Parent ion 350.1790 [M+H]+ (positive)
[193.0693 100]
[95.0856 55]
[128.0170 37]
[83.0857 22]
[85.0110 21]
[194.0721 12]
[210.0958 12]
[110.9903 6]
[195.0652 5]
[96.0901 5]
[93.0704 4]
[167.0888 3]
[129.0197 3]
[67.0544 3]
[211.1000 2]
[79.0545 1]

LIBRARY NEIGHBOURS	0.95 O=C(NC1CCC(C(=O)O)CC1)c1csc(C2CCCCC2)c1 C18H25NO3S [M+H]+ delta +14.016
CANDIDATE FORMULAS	C19H27NO3S (+1.6 ppm), C12H21F6N5 (+4.6 ppm), C14H27F4NO2S (+5.3 ppm); 39 CHNOPSFCl formulas within 10 ppm
FORMULA	C19H27NO3S
NAME	4-(5-cyclohexylthiophene-3-amido)cycloheptane-1-carboxylic acid
SMILES	C(=O)(O)C1CCCC(NC(=O)c2csc(C3CCCCC3)c2)CC1
INSTRUMENT	Bruker timsTOF Pro 2
COLLISION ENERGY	40 eV
CCS	193.2
